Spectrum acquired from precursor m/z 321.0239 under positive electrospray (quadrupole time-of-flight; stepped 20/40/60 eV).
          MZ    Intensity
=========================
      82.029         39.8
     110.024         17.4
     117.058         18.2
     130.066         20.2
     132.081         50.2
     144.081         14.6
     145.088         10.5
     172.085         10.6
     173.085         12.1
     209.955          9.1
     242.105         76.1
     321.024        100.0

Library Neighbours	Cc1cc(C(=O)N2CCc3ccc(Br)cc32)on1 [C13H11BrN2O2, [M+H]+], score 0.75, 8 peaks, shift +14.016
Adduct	[M+H]+
Formula	C14H13BrN2O2
Fragments	242.105 C14H14N2O2+, 132.081 C9H10N+, 130.066 C9H8N+, 110.024 C5H4NO2+, 82.029 C4H4NO+
Neutral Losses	Br (a bromine radical) to 242.105
Groups	amide, benzene ring, aryl bromide
Smiles	Cc1cc(C(=O)N2CCCc3cc(Br)ccc32)on1
